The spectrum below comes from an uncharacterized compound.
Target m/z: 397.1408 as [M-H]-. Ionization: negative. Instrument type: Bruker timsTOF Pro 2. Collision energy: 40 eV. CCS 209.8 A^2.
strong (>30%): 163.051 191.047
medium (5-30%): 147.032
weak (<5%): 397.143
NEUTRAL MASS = 398.1478
PRECURSOR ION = C21H21N2O6-
FRAGMENTS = 191.047 C9H7N2O3-; 163.051 C8H7N2O2-
FORMULA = C21H22N2O6
RDBE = 12
GROUPS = ester; amide; lactam; methoxy; benzene ring
SMILES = CCOC(=O)CC(NC(=O)c1ccc2c(c1)OCC(=O)N2)c1cccc(OC)c1
NAME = ethyl 3-(3-methoxyphenyl)-3-[(3-oxo-3,4-dihydro-2H-1,4-benzoxazin-7-yl)formamido]propanoate
